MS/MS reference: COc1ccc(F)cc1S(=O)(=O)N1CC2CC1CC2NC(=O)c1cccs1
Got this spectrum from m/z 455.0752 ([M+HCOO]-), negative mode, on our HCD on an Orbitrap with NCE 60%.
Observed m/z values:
44.998 (298), 82.995 (999, C4H3S-), 95.030 (46, C6H4F-), 158.991 (33), 200.018 (24), 267.059 (83), 343.076 (37)
